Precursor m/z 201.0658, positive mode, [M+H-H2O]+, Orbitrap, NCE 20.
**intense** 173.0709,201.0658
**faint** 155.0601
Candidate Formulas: C11H10N2O3 (-0.2 ppm), C6H11ClN6O (+3.7 ppm), C6H13F3N2OS (-4.5 ppm); 6 CHNOPSFCl formulas within 5 ppm
Formula: C11H10N2O3
Smiles: c1(=O)[nH]c2ccccc2nc1CCC(=O)O
